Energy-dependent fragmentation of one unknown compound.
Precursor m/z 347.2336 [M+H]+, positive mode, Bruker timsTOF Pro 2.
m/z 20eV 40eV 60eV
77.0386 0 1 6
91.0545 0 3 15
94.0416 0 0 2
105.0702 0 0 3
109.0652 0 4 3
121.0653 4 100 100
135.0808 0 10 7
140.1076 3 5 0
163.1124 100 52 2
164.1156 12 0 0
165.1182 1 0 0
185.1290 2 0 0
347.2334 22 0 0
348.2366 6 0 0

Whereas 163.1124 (C11H15O+) is the most intense fragment under gentle conditions, 121.0653 (C8H9O+) prevails under harsh ones.
FRAGMENTS	163.1124 C11H15O+, 121.0653 C8H9O+, 91.0545 C7H7+
FORMULA	C20H30N2O3
SMILES	COc1ccc(C(NC(=O)CN2CCOC3(CCC3)C2)C(C)C)cc1
